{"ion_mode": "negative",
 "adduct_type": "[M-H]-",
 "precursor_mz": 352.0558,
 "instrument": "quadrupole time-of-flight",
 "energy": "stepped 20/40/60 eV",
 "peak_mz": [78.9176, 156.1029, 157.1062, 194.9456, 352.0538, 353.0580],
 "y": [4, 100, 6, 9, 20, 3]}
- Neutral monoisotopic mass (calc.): 353.0627
- Precursor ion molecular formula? C16H19BrNO3-
- Which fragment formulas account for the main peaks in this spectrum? 194.9456 C8H4BrO-; 156.1029 C8H14NO2-; 78.9176 Br-
- Which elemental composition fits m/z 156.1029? C8H14NO2-
- Loss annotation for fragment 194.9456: C8H15NO2
- Any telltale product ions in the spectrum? 78.9176 = bromide
- Molecular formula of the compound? C16H20BrNO3
- double_bond_equivalents: 7
- Please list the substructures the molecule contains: carboxylic acid; amide; benzene ring; piperidine; aryl bromide
- Chemical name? 3-{1-[2-(3-bromophenyl)acetyl]piperidin-3-yl}propanoic acid
- Give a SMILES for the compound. O=C(O)CCC1CCCN(C(=O)Cc2cccc(Br)c2)C1
